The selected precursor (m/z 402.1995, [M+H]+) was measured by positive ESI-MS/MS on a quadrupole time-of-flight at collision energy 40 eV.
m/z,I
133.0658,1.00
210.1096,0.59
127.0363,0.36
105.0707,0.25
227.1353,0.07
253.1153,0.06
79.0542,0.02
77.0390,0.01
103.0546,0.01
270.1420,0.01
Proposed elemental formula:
C22H25F2N3O2
Structure, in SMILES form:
O=C(NC1CCN(Cc2ccc(F)c(F)c2)CC1)NC1CCOc2ccccc21
